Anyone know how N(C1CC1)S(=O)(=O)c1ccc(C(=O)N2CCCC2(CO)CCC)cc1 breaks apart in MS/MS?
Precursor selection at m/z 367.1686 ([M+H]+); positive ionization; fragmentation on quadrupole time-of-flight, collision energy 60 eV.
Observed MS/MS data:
224.038: 9 C10H10NO3S+; 160.076: 19 C10H10NO+; 145.053: 12 C9H7NO+; 132.082: 3 C9H10N+; 131.073: 3 C9H9N+; 130.066: 3 C9H8N+; 121.029: 17 C7H5O2+; 117.058: 23 C8H7N+; 115.055: 19; 105.071: 3 C8H9+; 104.027: 100 C7H4O+; 93.034: 6 C6H5O+; 77.040: 4 C6H5+; 76.032: 10 C6H4+
